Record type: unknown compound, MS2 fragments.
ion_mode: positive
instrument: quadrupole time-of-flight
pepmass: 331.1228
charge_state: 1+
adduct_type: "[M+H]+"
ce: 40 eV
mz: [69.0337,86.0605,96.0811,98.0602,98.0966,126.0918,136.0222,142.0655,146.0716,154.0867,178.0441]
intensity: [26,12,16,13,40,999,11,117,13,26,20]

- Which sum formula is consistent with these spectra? C16H18N4O2S
- SMILES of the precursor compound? c1ccccc1-c1nsc(NC(=O)C(CC)N2CCCC2=O)n1
- Compound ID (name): 2-(2-oxopyrrolidin-1-yl)-N-(3-phenyl-1,2,4-thiadiazol-5-yl)butanamide
